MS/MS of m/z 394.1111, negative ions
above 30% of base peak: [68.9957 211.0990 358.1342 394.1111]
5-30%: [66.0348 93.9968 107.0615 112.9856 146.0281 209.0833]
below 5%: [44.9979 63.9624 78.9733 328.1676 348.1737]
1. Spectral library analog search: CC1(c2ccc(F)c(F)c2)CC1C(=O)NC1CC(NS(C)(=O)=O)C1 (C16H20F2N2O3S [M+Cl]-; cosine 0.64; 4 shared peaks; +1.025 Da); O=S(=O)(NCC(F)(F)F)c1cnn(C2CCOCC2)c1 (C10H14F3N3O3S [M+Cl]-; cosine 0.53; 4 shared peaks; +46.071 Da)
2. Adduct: [M+Cl]-
3. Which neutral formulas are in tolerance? C17H21N5O2S (+0.3 ppm), C14H25ClF3N3S (+2.0 ppm), C14H19F2N5O4 (+3.3 ppm); 33 CHNOPSFCl formulas within 5 ppm
4. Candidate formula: C17H21N5O2S
5. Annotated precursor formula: C17H21ClN5O2S-
6. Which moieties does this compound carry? sulfonamide; pyridine; pyrimidine
7. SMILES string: CS(=O)(=O)NC1CC(Nc2nc(-c3cccnc3)nc3c2CCC3)C1
8. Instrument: Orbitrap ID-X, MSn scans merged into one pseudo-MS2
9. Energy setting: merged NCE 15/20/40/60
